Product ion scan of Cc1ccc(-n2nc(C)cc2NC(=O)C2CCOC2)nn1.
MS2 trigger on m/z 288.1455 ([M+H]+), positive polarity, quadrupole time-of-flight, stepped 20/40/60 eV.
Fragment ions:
# 30-100%
190.110 [C9H12N5+]
# 5-30%
178.098 [C9H12N3O+], 109.064
# 0-5%
288.146 [C14H18N5O2+], 173.083 [C9H9N4+], 122.072 [C6H8N3+], 80.050 [C5H6N+]
